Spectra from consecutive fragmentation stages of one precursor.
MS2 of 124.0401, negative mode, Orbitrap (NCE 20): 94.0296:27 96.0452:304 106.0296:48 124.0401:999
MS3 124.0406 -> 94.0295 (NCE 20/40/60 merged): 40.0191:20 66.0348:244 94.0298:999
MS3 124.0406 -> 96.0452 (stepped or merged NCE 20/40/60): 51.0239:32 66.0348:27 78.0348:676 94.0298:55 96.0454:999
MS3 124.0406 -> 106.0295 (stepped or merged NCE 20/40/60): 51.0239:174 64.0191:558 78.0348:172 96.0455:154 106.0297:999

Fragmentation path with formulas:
C6H6NO2- -(CH2O)-> C5H4NO-
C6H6NO2- -(CO)-> C5H6NO-
C6H6NO2- -(H2O)-> C6H4NO-
Question: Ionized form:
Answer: [M-H]-
Question: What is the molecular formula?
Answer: C6H7NO2
Question: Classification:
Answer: Hydroxypyridines
Question: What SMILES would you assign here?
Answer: c1cc(O)cnc1CO
Question: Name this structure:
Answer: 6-(hydroxymethyl)pyridin-3-ol
